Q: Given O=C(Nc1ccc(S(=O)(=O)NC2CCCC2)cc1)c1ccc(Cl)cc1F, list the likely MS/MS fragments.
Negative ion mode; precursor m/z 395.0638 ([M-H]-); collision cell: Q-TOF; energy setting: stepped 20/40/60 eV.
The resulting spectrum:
108.9854 (179) C6H2Cl- | 128.9917 (315) C6H3ClF- | 133.0411 (32) | 201.1029 (54) |
222.0584 (30) C11H12NO2S- | 247.0197 (25) | 265.0657 (546) C12H13N2O3S- | 395.0642 (999) C18H17ClFN2O3S-
